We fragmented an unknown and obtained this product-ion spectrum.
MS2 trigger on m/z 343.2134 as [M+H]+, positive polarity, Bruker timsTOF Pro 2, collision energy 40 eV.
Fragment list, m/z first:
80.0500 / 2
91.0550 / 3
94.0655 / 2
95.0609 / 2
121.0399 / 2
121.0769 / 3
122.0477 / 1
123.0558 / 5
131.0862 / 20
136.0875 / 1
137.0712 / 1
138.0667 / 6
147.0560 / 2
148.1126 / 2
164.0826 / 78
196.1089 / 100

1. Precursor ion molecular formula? C19H27N4O2+
2. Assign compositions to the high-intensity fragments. 196.1089 C9H14N3O2+, 164.0826 C8H10N3O+, 131.0862 C10H11+
3. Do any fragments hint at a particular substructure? 91.0550 = benzyl/tropylium
4. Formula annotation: C19H26N4O2
5. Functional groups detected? methoxy, urea, benzene ring, pyrazole
6. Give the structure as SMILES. CCC1c2ccccc2CN1C(=O)Nc1c(C)nn(CCOC)c1C
